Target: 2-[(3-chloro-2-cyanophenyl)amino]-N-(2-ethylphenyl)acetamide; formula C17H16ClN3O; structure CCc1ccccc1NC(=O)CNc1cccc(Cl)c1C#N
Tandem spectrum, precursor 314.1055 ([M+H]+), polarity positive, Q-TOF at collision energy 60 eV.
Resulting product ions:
above 30% of base peak: m/z 79.0543 [C6H7+] 94.0651 [C6H8N+] 102.0342 [C7H4N+] 105.0702 [C8H9+] 110.9999 [C6H4Cl+] 122.0969 [C8H12N+] 138.0109 [C7H5ClN+] 165.0216 [C8H6ClN2+]
Ion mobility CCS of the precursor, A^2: 172.7
